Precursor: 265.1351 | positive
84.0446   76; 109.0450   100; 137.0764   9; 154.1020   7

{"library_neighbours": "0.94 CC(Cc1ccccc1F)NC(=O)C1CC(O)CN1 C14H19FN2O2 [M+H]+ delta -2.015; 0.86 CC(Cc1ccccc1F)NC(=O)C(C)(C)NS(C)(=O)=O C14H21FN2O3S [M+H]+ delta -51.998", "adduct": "[M+H]+", "formula": "C14H17FN2O2", "precursor_ion": "C14H18FN2O2+", "groups": "amide; lactam; benzene ring; aryl fluoride", "smiles": "O=C1CCC(C(=O)NCCCc2cccc(F)c2)N1", "instrument": "Bruker timsTOF Pro 2", "collision_energy": "40 eV", "ccs": "155.4"}
